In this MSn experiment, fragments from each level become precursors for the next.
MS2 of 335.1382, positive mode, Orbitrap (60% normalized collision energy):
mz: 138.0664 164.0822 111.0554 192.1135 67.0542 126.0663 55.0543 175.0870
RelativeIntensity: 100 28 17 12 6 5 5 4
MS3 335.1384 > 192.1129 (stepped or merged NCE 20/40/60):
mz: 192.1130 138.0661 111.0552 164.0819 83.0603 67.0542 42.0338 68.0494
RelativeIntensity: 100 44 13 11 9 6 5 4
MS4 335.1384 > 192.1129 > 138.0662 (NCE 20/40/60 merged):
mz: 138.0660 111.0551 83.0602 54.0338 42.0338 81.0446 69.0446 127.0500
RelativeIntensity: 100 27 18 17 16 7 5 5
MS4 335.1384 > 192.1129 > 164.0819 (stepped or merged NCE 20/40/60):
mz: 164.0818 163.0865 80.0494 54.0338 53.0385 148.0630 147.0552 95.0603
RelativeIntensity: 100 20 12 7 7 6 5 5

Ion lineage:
C15H20ClN6O+ -(C5H6ClN3)-> C10H14N3O+ -(C4H6)-> C6H8N3O+
C15H20ClN6O+ -(C5H6ClN3)-> C10H14N3O+ -(C2H4)-> C8H10N3O+
1. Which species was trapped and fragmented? [M+H]+
2. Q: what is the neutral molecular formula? C15H19ClN6O
3. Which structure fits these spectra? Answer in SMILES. O=c1c(N2CCC(N(C)c3ncc(Cl)cn3)CC2)nccn1C
